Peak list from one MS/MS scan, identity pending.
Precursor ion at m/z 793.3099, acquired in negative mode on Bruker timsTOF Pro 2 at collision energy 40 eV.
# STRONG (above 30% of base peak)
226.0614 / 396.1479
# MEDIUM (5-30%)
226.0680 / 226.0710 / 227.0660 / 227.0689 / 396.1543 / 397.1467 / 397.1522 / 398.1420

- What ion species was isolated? [2M-H]-
- What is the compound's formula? C20H23N5O2S
- Write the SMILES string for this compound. CCCc1nc(NC(=O)Cc2c(C)nc(-c3cccnc3)[nH]c2=O)sc1CC
- Structure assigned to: N-(5-ethyl-4-propyl-1,3-thiazol-2-yl)-2-[4-methyl-6-oxo-2-(pyridin-3-yl)-1,6-dihydropyrimidin-5-yl]acetamide
